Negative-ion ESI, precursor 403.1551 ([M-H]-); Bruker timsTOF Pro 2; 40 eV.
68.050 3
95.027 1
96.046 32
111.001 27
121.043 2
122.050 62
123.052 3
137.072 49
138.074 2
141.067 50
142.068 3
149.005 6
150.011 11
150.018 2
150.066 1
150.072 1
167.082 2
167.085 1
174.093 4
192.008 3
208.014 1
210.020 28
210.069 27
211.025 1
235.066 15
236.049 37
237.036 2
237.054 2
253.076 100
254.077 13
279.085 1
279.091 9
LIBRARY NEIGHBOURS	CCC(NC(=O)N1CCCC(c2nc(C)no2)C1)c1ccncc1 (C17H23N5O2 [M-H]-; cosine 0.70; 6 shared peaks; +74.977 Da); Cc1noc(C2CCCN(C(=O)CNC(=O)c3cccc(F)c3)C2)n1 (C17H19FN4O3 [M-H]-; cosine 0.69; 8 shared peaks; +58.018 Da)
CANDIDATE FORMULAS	C20H25ClN4O3 (+2.1 ppm), C14H26ClN8O2P (+4.7 ppm), C11H26FN6O7P (+9.7 ppm); 143 CHNOPSFCl formulas within 10 ppm
FORMULA	C20H25ClN4O3
PRECURSOR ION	C20H24ClN4O3-
FRAGMENTS	236.049 C12H11ClNO2-, 141.067 C6H9N2O2-, 137.072 C7H9N2O-, 111.001 C6H4Cl-, 96.046 C5H6NO-
NAME	4-chloro-N-{3-methyl-1-[3-(3-methyl-1,2,4-oxadiazol-5-yl)piperidin-1-yl]-1-oxobutan-2-yl}benzamide
SMILES	Cc1noc(C2CCCN(C(=O)C(NC(=O)c3ccc(Cl)cc3)C(C)C)C2)n1
